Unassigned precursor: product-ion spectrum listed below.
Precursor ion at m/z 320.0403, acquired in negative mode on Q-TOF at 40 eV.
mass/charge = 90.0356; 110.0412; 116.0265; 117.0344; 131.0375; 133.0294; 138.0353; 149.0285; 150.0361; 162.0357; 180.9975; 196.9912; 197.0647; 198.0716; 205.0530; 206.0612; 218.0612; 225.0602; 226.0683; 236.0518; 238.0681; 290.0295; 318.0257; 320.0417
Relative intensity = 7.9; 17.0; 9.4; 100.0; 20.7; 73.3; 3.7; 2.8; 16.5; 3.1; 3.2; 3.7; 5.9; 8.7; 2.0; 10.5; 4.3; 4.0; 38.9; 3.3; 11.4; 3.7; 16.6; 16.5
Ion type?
[M-H]-
Monoisotopic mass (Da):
321.0471
Write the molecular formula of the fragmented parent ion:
C15H11FNO4S-
Which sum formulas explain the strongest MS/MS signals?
117.0344 C8H5O-; 116.0265 C8H4O-; 110.0412 C6H5FN-
What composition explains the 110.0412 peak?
C6H5FN-
The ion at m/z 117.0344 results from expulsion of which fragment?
C7H6FNO3S
State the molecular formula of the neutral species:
C15H12FNO4S
How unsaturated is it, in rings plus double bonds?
10
Structural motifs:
alcohol, aniline nitrogen, sulfonamide, benzene ring, furan, aryl fluoride
Proposed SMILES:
c1cc(F)c(NS(=O)(=O)c2cc3ccccc3o2)c(CO)c1
